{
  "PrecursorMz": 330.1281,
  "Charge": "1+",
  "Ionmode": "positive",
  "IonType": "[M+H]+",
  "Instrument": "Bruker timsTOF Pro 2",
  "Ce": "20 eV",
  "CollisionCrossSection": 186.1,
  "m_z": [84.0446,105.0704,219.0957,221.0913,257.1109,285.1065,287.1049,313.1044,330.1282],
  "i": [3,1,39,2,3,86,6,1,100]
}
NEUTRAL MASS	329.1198
CANDIDATE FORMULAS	C9H21ClFN7OS (+2.2 ppm), C17H19N3O2S (+3.1 ppm), C12H20ClN7S (+5.7 ppm), C9H18ClF2N7O2 (+9.0 ppm); 53 CHNOPSFCl formulas within 10 ppm
FORMULA	C17H19N3O2S
FRAGMENTS	285.1065 C16H17N2OS+, 257.1109 C15H17N2S+, 219.0957 C12H15N2S+
NEUTRAL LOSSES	CH3NO (formamide (or NH3 + CO)) to 285.1065
SMILES	Cc1cccc(Cc2sc(NC(=O)C3CCC(=O)N3)nc2C)c1
